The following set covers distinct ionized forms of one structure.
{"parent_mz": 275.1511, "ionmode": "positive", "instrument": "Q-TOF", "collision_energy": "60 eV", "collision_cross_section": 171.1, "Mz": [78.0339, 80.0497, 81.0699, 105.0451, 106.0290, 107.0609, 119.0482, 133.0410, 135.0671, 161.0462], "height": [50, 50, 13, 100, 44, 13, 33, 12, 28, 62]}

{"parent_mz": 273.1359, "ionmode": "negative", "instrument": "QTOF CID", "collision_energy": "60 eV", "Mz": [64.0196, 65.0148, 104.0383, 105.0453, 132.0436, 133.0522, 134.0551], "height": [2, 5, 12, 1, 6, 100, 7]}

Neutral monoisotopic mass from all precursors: 274.1438 from 275.1511 as [M+H]+, 274.1432 from 273.1359 as [M-H]-.
FORMULA	C14H18N4O2
FRAGMENTS	from the [M-H]- precursor, 133.0522 C6H5N4-
SMILES	O=C(CC1(O)CCCCC1)Nc1ccc2[nH]nnc2c1
